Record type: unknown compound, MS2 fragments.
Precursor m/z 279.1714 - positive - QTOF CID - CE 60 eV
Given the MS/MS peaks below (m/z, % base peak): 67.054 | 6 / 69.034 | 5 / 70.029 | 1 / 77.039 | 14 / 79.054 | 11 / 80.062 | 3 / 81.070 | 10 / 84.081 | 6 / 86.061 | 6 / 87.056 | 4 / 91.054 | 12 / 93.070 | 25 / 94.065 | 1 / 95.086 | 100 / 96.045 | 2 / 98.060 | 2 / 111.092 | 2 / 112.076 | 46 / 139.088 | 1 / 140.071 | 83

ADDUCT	[M+H]+
NEUTRAL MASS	278.1630
PRECURSOR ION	C15H23N2O3+
FRAGMENTS	140.071 C7H10NO2+, 112.076 C6H10NO+, 95.086 C7H11+
DIAGNOSTIC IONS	84.081 = tetrahydropyridinium (piperidine type)
FORMULA	C15H22N2O3
RDBE	6
GROUPS	amide; imide
SMILES	O=C(CC1=CCCCC1)NCCN1C(=O)CCCC1=O
NAME	2-(cyclohex-1-en-1-yl)-N-[2-(2,6-dioxopiperidin-1-yl)ethyl]acetamide
